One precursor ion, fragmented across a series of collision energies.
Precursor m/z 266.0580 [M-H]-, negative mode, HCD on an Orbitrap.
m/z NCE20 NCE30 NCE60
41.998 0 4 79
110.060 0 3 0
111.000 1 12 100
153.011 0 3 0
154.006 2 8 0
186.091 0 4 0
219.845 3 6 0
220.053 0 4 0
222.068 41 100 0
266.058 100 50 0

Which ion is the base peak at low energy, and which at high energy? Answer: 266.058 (C13H13ClNO3-) and 111.000 (C6H4Cl-), respectively.
FRAGMENTS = 222.068 C12H13ClNO-, 111.000 C6H4Cl-, 41.998 CNO-
FORMULA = C13H14ClNO3
SMILES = O=C(O)C1CCN(C(=O)c2ccc(Cl)cc2)CC1
